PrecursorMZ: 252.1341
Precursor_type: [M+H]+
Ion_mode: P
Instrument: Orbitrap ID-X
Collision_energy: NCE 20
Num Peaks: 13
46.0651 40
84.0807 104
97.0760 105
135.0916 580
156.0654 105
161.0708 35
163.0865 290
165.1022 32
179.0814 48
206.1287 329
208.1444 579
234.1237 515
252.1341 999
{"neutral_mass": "251.1270", "precursor_ion": "C12H18N3O3+", "fragments": "234.1237 C12H16N3O2+, 208.1444 C11H18N3O+, 206.1287 C11H16N3O+, 163.0865 C9H11N2O+, 156.0654 C7H10NO3+, 135.0916 C8H11N2+, 97.0760 C5H9N2+, 84.0807 C5H10N+", "neutral_losses": "H2O (water) to 234.1237; CO2 (carbon dioxide) to 208.1444; CH2O2 (formic acid (or H2O + CO)) to 206.1287", "formula": "C12H17N3O3", "rdbe": "6", "groups": "carboxylic acid; lactam; pyrazole", "smiles": "O=C1CC(C(=O)O)C(c2cnn(C)c2C)N1CC"}
